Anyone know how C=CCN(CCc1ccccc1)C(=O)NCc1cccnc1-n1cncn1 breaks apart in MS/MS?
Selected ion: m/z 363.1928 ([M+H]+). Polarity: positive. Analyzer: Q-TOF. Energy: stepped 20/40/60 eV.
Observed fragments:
[363.1940, 0.186] (C20H23N6O+), [202.0729, 0.414] (C9H8N5O+), [188.1075, 0.899] (C12H14NO+), [162.1282, 0.836] (C11H16N+), [159.0674, 0.735] (C8H7N4+), [132.0574, 0.146], [130.0664, 0.207] (C9H8N+), [105.0702, 1.000] (C8H9+)
